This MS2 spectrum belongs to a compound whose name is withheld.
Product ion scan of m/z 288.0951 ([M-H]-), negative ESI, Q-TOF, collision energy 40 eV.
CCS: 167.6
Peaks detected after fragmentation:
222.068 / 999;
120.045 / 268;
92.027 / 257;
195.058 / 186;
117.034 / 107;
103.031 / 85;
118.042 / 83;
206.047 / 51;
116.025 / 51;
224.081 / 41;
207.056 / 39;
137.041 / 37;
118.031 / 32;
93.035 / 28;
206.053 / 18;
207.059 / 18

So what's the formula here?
C15H13F2N3O
Identity:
2-({[3-(2,2-difluoroethoxy)phenyl]methyl}amino)pyridine-4-carbonitrile
SMILES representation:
N#Cc1ccnc(NCc2cccc(OCC(F)F)c2)c1
